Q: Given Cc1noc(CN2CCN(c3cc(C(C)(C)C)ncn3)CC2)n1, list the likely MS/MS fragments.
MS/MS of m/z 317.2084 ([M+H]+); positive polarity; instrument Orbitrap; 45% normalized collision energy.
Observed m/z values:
82.0647 (14); 152.1178 (9); 178.1338 (100); 204.1498 (54); 233.1764 (74); 317.2094 (40)
